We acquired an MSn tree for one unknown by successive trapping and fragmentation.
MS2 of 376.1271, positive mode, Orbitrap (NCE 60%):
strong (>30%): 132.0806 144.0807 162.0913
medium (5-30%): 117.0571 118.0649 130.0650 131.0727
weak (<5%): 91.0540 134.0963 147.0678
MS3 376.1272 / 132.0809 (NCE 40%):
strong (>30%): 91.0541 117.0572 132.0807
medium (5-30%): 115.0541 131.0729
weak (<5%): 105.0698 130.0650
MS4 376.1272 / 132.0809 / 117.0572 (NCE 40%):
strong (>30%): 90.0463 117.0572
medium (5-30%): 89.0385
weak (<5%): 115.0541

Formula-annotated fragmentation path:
C19H17F3N3O2+, minus C10H7F3N2O2 gives C9H10N+, minus CH3 gives C8H7N+
- Which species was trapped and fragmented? [M+H]+
- Formula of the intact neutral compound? C19H16F3N3O2
- Structure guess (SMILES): OCC1CN(Cc2nc(-c3cccc(C(F)(F)F)c3)no2)c2ccccc21
- Record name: [1-({3-[3-(trifluoromethyl)phenyl]-1,2,4-oxadiazol-5-yl}methyl)-2,3-dihydro-1H-indol-3-yl]methanol
